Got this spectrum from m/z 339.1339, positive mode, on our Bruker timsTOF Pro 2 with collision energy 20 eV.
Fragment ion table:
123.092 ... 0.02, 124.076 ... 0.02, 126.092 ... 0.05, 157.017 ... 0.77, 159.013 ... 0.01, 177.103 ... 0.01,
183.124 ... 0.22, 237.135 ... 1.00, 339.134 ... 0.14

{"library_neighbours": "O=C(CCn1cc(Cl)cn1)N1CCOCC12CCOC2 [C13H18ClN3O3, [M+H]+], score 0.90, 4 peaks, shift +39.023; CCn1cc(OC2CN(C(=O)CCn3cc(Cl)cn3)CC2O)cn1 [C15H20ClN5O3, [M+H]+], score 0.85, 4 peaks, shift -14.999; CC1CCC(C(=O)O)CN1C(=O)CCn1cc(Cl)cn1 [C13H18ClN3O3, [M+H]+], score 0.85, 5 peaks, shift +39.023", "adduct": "[M+H]+", "neutral_mass": "338.1258", "formula": "C14H19ClN6O2", "groups": "amide; methoxy; pyrrolidine; pyrazole; aryl chloride", "smiles": "COC1CN(C(=O)CCn2cc(Cl)cn2)CC1c1cn(C)nn1"}
